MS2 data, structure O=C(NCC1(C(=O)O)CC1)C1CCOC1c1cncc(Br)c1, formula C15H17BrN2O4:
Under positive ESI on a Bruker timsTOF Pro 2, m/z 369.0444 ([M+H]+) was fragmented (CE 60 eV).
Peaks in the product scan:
ProductMz & Int. & label \\
69.0335 & 245 & C4H5O+ \\
81.0336 & 175 & C5H5O+ \\
117.0579 & 169 & C8H7N+ \\
118.0649 & 230 & C8H8N+ \\
130.0654 & 523 & C9H8N+ \\
131.0720 & 296 &  \\
157.9601 & 160 & C5H5BrN+ \\
170.9675 & 205 &  \\
185.9561 & 251 & C6H5BrNO+ \\
194.9676 & 185 &  \\
195.9761 & 1000 & C8H7BrN+ \\
197.9913 & 277 & C8H9BrN+ \\
199.9902 & 387 &  \\
228.0024 & 160 & C9H11BrNO+ \\
